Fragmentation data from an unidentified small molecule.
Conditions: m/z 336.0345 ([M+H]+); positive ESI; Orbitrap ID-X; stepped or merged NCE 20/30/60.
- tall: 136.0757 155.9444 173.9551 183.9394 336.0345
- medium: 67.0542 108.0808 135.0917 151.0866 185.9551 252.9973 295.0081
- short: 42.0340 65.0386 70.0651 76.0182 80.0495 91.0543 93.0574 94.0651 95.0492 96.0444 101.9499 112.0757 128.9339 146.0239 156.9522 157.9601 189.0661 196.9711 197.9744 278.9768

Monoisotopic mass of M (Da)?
335.0269
Which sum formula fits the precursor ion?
C14H15BrN3O2+
Note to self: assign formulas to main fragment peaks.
183.9394 C6H3BrNO+; 155.9444 C5H3BrN+; 136.0757 C8H10NO+
Propose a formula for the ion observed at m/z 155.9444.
C5H3BrN+
Neutral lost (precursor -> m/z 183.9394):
C8H12N2O
Provide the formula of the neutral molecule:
C14H14BrN3O2
RDBE:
9
What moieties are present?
amide, pyridine, pyrrolidine, aryl bromide
Tentative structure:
Cc1cc(C2CCCN2C(=O)c2cncc(Br)c2)on1
